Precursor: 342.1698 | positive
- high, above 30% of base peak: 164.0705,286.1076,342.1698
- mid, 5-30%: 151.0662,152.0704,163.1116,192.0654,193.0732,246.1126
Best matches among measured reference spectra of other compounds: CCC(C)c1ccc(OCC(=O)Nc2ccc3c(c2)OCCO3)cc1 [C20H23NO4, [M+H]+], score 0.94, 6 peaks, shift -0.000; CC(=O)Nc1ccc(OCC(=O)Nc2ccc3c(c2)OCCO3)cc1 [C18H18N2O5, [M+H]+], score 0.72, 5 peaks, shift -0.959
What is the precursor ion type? [M+H]+
So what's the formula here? C20H23NO4
Write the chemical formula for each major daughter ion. 246.1126 C14H16NO3+, 193.0732 C10H11NO3+, 192.0654 C10H10NO3+, 164.0705 C9H10NO2+, 152.0704 C8H10NO2+
Connectivity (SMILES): c1ccccc1C(CC)C(=O)NCCC(O)c1ccc2c(c1)OCO2
Which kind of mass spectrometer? Orbitrap ID-X
Collision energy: NCE 20
